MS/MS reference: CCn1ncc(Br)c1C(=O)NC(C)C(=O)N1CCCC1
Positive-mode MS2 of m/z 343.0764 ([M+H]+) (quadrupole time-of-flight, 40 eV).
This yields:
{72.0817, 17}; {172.9348, 30}; {200.9664, 100}; {244.0089, 3}
